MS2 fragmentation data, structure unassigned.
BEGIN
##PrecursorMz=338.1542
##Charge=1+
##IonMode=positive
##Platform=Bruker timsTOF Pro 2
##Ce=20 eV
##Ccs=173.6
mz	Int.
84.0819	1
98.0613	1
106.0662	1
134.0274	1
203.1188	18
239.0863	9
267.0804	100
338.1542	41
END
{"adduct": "[M+H]+", "formula": "C16H23N3O3S", "smiles": "CCN(C1CCN(c2ccccc2)C1=O)S(=O)(=O)N1CCCC1", "name": "N-ethyl-N-(2-oxo-1-phenylpyrrolidin-3-yl)pyrrolidine-1-sulfonamide"}
